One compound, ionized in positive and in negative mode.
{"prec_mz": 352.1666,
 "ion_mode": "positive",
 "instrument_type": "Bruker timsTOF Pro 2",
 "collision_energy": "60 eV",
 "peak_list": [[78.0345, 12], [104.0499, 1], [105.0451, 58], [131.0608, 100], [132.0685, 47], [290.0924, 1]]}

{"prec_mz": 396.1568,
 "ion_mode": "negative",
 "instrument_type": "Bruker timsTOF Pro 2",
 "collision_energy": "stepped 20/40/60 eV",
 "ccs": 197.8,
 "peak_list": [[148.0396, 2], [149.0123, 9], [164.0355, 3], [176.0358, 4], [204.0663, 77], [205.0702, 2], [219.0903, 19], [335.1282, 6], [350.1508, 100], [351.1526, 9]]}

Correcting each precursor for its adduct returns 351.1593 from 352.1666 as [M+H]+; 351.1586 from 396.1568 as [M+HCOO]-.
Neutral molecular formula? C20H21N3O3
Interpreted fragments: from the [M+HCOO]- precursor, 350.1508 C20H20N3O3-, 204.0663 C11H10NO3-, 176.0358 C9H6NO3-
Structure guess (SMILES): COc1ccc(NC(=O)C2CCC2)cc1OCc1cn2ccccc2n1
